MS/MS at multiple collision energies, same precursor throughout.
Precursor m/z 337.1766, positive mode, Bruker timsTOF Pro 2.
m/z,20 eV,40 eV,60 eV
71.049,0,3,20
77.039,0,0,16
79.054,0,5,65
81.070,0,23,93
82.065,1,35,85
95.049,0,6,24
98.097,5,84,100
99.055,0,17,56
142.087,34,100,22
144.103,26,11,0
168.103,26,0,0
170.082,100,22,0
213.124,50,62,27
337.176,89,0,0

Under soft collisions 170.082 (C8H12NO3+) leads; under hard collisions 98.097 (C6H12N+) leads.
{"adduct": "[M+H]+", "formula": "C17H24N2O5", "smiles": "COc1ccc(OCCNC(=O)N2CCC(C)(C(=O)O)CC2)cc1"}
